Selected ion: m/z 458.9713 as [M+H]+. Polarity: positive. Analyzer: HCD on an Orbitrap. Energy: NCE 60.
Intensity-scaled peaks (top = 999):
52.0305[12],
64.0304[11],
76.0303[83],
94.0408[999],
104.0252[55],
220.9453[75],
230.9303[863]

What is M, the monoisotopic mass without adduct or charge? 457.9651. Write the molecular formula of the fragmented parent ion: C20H12IO5+. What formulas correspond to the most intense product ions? 230.9303 C7H4IO+, 220.9453 C6H6IO+, 104.0252 C7H4O+, 94.0408 C6H6O+, 76.0303 C6H4+. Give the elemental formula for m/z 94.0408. C6H6O+. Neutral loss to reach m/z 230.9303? C13H8O4. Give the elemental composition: C20H11IO5. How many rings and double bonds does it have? 15. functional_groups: ester, benzene ring, furan. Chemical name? [2-(furan-2-yl)-4-oxochromen-3-yl] 2-iodobenzoate. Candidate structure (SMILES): O(C(=O)c1ccccc1I)c1c(-c2ccco2)oc2ccccc2c1=O.
